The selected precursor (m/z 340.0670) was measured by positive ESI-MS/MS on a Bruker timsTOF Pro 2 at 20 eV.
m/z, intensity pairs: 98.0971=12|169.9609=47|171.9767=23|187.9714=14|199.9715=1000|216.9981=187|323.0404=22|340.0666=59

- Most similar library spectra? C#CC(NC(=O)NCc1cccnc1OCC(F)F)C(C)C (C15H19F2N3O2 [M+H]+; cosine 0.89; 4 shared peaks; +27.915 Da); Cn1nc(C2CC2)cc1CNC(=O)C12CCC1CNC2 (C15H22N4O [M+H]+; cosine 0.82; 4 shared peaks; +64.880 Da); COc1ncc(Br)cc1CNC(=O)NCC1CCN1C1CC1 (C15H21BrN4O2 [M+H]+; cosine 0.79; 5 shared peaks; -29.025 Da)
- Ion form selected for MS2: [M+H]+
- Neutral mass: 339.0582
- From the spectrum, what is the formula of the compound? C14H18BrN3O2
- Assign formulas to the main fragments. 216.9981 C7H10BrN2O+; 199.9715 C7H7BrNO+; 169.9609 C6H5BrN+
- Connectivity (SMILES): COc1ncc(Br)cc1CNC(=O)NCC1CC=CC1
